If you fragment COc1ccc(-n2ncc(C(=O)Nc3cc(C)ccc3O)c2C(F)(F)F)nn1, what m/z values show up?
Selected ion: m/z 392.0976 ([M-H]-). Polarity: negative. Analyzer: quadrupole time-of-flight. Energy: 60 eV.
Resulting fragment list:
81.021 (6), 92.995 (10), 109.027 (35), 112.008 (24), 148.041 (100, C8H6NO2-), 152.019 (19), 158.022 (8), 172.025 (9), 173.009 (8), 184.013 (22), 186.028 (16), 192.026 (6)
Ion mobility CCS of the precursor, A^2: 197.2
